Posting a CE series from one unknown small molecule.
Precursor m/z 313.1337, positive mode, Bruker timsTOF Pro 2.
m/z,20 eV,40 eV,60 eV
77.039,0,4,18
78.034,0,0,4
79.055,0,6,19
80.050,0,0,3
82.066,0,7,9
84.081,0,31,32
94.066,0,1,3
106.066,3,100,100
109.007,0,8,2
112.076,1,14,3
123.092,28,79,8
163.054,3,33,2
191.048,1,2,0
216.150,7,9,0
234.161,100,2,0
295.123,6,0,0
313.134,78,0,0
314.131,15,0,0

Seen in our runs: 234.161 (C13H20N3O+) tops the low-energy scan, 106.066 (C7H8N+) tops the high-energy scan.
adduct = [M+H]+
formula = C13H20N4O3S
smiles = Cc1cccnc1CNC(=O)C1CCN(S(N)(=O)=O)CC1
